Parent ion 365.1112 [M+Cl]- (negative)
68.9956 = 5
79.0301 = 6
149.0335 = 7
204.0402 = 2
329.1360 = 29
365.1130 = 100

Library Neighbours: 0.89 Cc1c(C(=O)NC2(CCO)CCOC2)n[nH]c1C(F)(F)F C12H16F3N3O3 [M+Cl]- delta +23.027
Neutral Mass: 330.1416
Formula: C13H17F3N6O
Fragments: 149.0335 C5H4F3N2-, 79.0301 C4H3N2-, 68.9956 CF3-
Groups: urea, pyrazole, trifluoromethyl
Smiles: CCc1nn(C)cc1NC(=O)NCc1cc(C(F)(F)F)nn1C
Instrument: Orbitrap ID-X
Collision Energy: merged NCE 15/20/60
